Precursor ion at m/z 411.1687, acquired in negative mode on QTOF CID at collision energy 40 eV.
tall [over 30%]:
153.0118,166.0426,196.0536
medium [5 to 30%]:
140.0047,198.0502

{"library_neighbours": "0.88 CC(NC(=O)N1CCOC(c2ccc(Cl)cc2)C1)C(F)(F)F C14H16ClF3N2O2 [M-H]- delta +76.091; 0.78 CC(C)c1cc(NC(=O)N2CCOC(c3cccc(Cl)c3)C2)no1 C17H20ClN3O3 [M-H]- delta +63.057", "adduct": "[M+HCOO]-", "formula": "C19H27ClN2O3", "fragments": "196.0536 C10H11ClNO-, 166.0426 C9H9ClN-, 153.0118 C8H6ClO-, 140.0047 C7H5ClO-", "groups": "urea; benzene ring; morpholine; aryl chloride", "smiles": "CC1(C)CC(CNC(=O)N2CCOC(c3cccc(Cl)c3)C2)CCO1"}
